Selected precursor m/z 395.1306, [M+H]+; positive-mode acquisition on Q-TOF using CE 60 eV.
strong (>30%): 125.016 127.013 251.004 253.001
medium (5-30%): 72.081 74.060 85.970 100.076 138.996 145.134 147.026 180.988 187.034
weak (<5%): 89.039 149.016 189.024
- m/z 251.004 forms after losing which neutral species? C7H16N2O
- Formula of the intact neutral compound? C18H23ClN4O2S
- Resolved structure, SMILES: CN(C)CC1CN(C(=O)Nc2ncc(Cc3ccccc3Cl)s2)CCO1
